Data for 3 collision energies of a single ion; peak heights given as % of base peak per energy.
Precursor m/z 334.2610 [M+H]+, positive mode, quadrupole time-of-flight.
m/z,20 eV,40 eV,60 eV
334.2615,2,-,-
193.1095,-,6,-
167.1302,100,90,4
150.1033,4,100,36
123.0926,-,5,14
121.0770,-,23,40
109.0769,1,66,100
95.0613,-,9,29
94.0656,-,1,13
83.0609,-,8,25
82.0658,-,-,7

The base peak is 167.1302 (C8H15N4+) when the collision energy is low and 109.0769 (C6H9N2+) when it is high.
Question: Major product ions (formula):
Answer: 167.1302 C8H15N4+; 150.1033 C8H12N3+; 123.0926 C7H11N2+; 121.0770 C7H9N2+; 109.0769 C6H9N2+; 95.0613 C5H7N2+; 94.0656 C6H8N+; 83.0609 C4H7N2+
Question: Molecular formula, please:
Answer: C18H31N5O
Question: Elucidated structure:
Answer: C(=O)(NC1CCC(C)(CC)CC1)N1CC(N)C(c2cn(C)cn2)C1
